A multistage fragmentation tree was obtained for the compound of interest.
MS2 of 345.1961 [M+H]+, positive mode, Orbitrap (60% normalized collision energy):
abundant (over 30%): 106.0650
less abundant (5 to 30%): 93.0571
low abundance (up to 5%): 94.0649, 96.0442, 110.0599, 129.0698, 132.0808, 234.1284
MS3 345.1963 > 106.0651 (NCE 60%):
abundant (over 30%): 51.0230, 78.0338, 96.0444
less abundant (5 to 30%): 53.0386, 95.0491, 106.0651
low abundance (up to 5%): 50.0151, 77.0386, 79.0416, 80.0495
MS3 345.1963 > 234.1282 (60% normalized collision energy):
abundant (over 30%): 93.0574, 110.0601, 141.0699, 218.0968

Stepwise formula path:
C23H25N2O+ -(C16H17NO)-> C7H8N+
C23H25N2O+ -(C6H9NO)-> C17H16N+
1. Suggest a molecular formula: C23H24N2O
2. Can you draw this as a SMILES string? CC(CCc1ccccn1)(CCc1ccccn1)C(=O)c1ccccc1
